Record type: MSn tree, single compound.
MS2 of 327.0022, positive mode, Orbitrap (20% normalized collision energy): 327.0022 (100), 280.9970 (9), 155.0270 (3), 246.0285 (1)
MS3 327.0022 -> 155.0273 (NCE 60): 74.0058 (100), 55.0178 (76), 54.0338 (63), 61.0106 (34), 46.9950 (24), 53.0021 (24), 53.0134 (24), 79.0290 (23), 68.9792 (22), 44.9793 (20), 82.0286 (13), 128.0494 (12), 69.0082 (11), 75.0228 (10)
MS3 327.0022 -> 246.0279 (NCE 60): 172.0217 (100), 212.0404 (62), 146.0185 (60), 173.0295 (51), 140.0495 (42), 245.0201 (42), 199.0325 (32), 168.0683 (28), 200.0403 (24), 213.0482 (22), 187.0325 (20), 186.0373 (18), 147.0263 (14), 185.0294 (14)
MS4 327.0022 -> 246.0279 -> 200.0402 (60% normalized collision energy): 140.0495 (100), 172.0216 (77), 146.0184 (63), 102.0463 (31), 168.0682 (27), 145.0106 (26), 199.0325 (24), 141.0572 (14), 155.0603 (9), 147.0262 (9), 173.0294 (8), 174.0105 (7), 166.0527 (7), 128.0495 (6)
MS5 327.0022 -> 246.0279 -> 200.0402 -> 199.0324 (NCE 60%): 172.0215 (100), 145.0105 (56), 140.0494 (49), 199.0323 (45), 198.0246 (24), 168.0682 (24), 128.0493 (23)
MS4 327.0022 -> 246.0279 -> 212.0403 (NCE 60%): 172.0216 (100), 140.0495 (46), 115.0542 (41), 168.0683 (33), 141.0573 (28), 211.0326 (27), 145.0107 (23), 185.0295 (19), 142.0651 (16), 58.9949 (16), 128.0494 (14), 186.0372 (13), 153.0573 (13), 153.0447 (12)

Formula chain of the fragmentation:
C13H12ClN2O2S2+ -(C7H5ClOS)-> C6H7N2OS+
C13H12ClN2O2S2+ -(CH2ClO2)-> C12H10N2S2+ -(CH2S)-> C11H8N2S+ -(H)-> C11H7N2S+
C13H12ClN2O2S2+ -(CH2ClO2)-> C12H10N2S2+ -(H2S)-> C12H8N2S+
adduct: [M+H]+
formula: C13H11ClN2O2S2
smiles: CSc1ncc(CC(=O)O)c(Sc2ccc(Cl)cc2)n1
